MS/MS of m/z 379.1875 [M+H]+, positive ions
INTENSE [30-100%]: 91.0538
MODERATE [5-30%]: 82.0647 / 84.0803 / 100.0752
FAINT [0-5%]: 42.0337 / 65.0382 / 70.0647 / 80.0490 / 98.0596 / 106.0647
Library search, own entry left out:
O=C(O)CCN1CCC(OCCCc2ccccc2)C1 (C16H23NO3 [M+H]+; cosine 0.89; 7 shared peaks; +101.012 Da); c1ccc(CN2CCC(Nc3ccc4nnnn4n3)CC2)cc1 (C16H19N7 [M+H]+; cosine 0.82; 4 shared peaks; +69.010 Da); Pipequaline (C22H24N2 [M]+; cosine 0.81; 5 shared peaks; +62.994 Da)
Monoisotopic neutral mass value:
378.1804
Candidate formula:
C20H22N6O2
Which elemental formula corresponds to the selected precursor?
C20H23N6O2+
Neutral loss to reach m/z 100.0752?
C15H13N5O
Key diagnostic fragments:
91.0538 = benzyl/tropylium; 70.0647 = pyrrolinium (proline/pyrrolidine immonium)
Proposed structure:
O=C(CN1CCC(OCc2ccccc2)C1)Nc1cccc(-c2nn[nH]n2)c1
Instrument:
Orbitrap ID-X
Collision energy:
60% (normalized)
